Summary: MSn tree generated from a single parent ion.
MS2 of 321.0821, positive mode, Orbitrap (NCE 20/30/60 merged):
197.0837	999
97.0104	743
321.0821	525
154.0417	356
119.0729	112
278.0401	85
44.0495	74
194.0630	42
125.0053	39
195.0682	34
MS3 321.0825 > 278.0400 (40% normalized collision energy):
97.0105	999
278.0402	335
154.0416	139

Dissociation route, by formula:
C16H18ClN2OS+ -(C2H5N)-> C14H13ClNOS+
What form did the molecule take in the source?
[M+H]+
Elemental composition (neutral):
C16H17ClN2OS
Compound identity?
1-(3-chlorophenyl)-4-(2-thienylacetyl)piperazine
Can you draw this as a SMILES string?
O=C(Cc1cccs1)N1CCN(c2cccc(Cl)c2)CC1
